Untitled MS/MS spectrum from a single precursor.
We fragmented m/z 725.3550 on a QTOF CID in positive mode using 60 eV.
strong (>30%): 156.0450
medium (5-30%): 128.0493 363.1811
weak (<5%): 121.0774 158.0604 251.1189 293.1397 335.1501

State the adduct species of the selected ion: [2M+H]+. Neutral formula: C21H22N4O2. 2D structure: CC(C)c1nnc(C23CCC2CCN3C(=O)c2cncc3ccccc23)o1.
